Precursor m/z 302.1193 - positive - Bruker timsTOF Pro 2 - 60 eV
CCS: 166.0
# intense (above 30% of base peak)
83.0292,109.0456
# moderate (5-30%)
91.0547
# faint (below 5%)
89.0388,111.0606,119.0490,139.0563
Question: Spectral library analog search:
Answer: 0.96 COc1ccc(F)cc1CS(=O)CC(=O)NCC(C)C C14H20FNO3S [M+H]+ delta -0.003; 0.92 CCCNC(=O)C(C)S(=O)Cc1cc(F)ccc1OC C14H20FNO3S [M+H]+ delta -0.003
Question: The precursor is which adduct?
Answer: [M+H]+
Question: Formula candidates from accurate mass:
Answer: C14H17F2NO4 (-1.8 ppm), C17H16FNO3 (+2.0 ppm), C9H21ClFN5OS (-6.4 ppm), C10H13F2N7O2 (+7.1 ppm), C15H16ClN5 (+8.6 ppm); 39 CHNOPSFCl formulas within 10 ppm
Question: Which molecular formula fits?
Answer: C17H16FNO3
Question: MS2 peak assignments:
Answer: 109.0456 C7H6F+, 91.0547 C7H7+, 83.0292 C5H4F+
Question: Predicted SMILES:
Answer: COc1ccc(F)cc1CNC(=O)C1COc2ccccc21
